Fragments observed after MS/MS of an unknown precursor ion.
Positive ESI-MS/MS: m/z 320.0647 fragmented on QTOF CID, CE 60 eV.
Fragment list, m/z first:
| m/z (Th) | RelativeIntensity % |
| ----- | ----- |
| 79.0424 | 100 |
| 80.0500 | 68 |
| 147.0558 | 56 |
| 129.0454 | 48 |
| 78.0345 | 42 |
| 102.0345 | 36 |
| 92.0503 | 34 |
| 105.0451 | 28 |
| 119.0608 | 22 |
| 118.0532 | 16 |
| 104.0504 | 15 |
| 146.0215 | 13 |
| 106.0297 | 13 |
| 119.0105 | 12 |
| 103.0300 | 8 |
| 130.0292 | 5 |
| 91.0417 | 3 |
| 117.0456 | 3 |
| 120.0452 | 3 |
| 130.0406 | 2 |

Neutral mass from [M+H]+: 320.0647 - 1.0073 = 319.0574 Da.
The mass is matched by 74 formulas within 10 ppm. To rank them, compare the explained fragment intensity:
C8H8F3N9S -0.4 ppm, 100%
C10H6FN9O3 -1.1 ppm, 100%
C15H8F3N3O2 +1.8 ppm, 100%
C15H8F3N3O2 or C8H8F3N9S? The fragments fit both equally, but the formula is C15H8F3N3O2 (+1.8 ppm, RDBE 12).
How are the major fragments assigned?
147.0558 C8H7N2O+, loss of C7H2F3NO
146.0215 C6H3F3N+, loss of C9H6N2O2
130.0292 C8H4NO+, loss of C7H5F3N2O
119.0608 C7H7N2+, loss of C8H2F3NO2
80.0500 C5H6N+, loss of C10H3F3N2O2
Fragmentation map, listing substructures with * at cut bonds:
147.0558 *c1cc(-c2cccnc2)on1
146.0215 *Nc1ccc(F)c(F)c1F
80.0500 *c1cccnc1
Structure: O=C(Nc1ccc(F)c(F)c1F)c1cc(-c2cccnc2)on1 (C15H8F3N3O2).
